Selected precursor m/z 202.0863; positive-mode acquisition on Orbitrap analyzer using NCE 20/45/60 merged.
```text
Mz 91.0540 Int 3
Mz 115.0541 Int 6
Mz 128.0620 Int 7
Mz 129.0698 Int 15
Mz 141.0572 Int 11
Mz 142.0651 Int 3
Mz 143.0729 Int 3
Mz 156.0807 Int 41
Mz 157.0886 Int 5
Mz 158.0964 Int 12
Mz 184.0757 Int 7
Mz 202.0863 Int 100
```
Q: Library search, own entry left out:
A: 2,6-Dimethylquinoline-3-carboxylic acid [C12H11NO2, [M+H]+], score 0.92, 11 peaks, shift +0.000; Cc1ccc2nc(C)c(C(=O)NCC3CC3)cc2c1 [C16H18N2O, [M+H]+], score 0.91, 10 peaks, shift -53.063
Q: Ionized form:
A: [M+H]+
Q: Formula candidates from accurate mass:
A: C12H11NO2 (+0.2 ppm), C4H13ClFN5O (-1.2 ppm), C7H12ClN5 (+4.5 ppm); 5 CHNOPSFCl formulas within 5 ppm
Q: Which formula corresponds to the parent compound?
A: C12H11NO2
Q: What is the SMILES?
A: Cc1ccc2cc(C(=O)O)c(C)nc2c1
